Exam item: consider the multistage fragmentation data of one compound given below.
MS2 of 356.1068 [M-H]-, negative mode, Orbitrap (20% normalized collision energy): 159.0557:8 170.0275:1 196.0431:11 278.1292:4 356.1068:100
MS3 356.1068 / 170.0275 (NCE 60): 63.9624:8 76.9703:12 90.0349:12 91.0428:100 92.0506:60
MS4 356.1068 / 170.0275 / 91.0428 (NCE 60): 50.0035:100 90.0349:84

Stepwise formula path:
C18H18N3O3S-, minus C11H10N2O gives C7H8NO2S-, minus CH3O2S gives C6H5N-
Which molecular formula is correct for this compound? C18H19N3O3S
Compound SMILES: CC(NC(=O)c1cccc(CC#N)c1)c1ccccc1NS(C)(=O)=O
